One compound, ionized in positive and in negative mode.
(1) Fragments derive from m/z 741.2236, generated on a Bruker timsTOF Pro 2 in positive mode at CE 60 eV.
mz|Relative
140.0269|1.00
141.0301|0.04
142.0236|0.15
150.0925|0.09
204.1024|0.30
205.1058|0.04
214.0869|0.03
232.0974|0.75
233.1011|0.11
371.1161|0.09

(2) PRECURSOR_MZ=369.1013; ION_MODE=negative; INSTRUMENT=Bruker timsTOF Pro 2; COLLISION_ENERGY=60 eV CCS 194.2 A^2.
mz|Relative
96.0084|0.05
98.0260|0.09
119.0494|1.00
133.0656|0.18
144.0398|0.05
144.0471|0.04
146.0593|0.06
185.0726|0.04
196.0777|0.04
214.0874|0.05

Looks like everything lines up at 370.1082 from 741.2236 as [2M+H]+, 370.1086 from 369.1013 as [M-H]- neutral.
Question: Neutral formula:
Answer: C20H19ClN2O3
Question: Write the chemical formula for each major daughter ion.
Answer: from the [2M+H]+ precursor, 371.1161 C20H20ClN2O3+, 232.0974 C13H14NO3+, 204.1024 C12H14NO2+, 150.0925 C9H12NO+, 140.0269 C7H7ClN+
Question: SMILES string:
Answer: c1(N2CC(C(=O)N3CCc4ccc(O)cc4C3)CC2=O)ccccc1Cl
